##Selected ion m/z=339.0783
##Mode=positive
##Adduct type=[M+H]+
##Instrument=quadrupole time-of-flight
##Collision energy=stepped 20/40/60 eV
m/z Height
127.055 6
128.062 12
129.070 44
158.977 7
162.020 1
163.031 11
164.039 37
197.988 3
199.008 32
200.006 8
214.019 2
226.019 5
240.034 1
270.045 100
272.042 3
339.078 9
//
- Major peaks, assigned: 270.045 C13H14Cl2NO+; 199.008 C10H9Cl2+; 164.039 C10H9Cl+; 129.070 C10H9+; 128.062 C10H8+
- The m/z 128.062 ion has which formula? C10H8+
- So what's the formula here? C15H16Cl2N4O
- Substructure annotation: amide; benzene ring; aryl chloride
- In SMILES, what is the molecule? CC1c2cc(Cl)c(Cl)cc2CCN1C(=O)CCn1ccnn1
